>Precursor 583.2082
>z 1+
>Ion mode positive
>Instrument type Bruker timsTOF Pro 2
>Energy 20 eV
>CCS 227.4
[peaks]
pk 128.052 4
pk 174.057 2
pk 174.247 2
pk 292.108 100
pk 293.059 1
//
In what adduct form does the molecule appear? [2M+H]+. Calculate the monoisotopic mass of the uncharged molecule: 291.1008. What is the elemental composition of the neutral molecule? C17H13N3O2. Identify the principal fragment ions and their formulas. 292.108 C17H14N3O2+. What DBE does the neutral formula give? 13. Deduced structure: NC(=O)c1cccc(NC(=O)c2nccc3ccccc23)c1.
